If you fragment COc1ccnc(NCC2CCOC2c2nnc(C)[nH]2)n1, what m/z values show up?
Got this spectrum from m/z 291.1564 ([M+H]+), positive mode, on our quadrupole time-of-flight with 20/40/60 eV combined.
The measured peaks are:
-----
(69.045, 7) <C3H5N2+>
(78.034, 3) <C5H4N+>
(81.045, 3) <C4H5N2+>
(82.029, 5)
(83.049, 4) <C5H7O+>
(95.061, 3)
(96.056, 4) <C4H6N3+>
(109.040, 46) <C5H5N2O+>
(112.051, 2) <C4H6N3O+>
(124.086, 3) <C6H10N3+>
(126.067, 6) <C5H8N3O+>
(136.087, 22) <C7H10N3+>
(138.067, 79) <C6H8N3O+>
(148.087, 6) <C8H10N3+>
(154.098, 23) <C7H12N3O+>
(166.098, 26) <C8H12N3O+>
(291.157, 100) <C13H19N6O2+>
-----
Ion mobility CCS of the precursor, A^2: 164.1
